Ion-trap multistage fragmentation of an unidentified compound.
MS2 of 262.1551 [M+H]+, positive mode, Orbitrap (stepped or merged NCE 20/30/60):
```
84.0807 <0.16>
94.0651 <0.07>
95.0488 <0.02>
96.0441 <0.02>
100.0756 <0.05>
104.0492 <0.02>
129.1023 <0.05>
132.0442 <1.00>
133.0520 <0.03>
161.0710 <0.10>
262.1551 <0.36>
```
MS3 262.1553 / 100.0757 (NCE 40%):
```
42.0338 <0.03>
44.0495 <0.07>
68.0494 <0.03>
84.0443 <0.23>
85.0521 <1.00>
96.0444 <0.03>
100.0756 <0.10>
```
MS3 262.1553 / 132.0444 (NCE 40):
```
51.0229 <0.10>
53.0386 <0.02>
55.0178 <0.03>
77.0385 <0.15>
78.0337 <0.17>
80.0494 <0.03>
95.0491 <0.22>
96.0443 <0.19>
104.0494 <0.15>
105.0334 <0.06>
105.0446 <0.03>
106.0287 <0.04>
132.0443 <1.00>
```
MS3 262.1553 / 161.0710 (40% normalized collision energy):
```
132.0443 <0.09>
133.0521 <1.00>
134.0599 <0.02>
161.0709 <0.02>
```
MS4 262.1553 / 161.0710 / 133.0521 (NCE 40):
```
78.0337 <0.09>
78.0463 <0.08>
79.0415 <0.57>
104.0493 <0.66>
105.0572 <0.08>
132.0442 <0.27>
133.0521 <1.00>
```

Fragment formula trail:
C14H20N3O2+, minus C9H10N2O gives C5H10NO+
C14H20N3O2+, minus C6H14N2O gives C8H6NO+
C14H20N3O2+, minus C5H11NO gives C9H9N2O+, minus CH2N gives C8H7NO+
1. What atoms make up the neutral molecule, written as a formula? C14H19N3O2
2. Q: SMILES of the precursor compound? CN1CCC(O)(CNCc2cc3cnccc3o2)C1
